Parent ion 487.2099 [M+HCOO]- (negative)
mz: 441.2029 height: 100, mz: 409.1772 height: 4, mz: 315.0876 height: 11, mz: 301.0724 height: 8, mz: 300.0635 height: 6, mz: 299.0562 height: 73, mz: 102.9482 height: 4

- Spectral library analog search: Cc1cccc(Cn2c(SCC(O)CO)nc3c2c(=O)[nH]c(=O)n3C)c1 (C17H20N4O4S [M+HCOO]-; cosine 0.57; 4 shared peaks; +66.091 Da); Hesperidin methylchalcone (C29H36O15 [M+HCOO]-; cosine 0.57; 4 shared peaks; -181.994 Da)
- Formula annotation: C25H26N6O2
- Which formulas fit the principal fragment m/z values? 441.2029 C25H25N6O2-; 409.1772 C24H21N6O-; 315.0876 C18H11N4O2-; 301.0724 C17H9N4O2-; 299.0562 C17H7N4O2-
- Proposed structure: C#Cc1cccc(Nc2ncnc3cc(OC)c(NC(=O)N4CC5CCN(C)C5C4)cc23)c1
- Compound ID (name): Theliatinib
- Instrument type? Orbitrap ID-X
- Collision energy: merged NCE 15/20/60
